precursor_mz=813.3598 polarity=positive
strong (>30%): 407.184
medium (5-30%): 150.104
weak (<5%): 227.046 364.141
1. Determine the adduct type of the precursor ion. [2M+H]+
2. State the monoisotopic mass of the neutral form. 406.1753
3. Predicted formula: C21H22N6O3
4. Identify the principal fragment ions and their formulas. 407.184 C21H23N6O3+; 364.141 C19H18N5O3+; 150.104 C8H12N3+
5. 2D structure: Cc1noc2nc(-c3ccco3)cc(C(=O)N(C)Cc3nnc4n3CCCCC4)c12
6. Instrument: Bruker timsTOF Pro 2
7. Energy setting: stepped 20/40/60 eV
8. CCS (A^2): 261.1
